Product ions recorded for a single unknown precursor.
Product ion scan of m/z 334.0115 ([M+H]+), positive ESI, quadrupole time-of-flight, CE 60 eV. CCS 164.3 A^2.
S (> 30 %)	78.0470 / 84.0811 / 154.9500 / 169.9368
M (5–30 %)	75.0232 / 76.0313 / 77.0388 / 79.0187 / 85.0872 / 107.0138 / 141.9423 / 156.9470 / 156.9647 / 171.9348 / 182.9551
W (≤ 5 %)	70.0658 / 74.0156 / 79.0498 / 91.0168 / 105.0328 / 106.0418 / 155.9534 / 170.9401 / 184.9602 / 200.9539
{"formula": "C12H16BrNO3S", "smiles": "COc1cc(S(=O)(=O)N2CCCCC2)ccc1Br"}
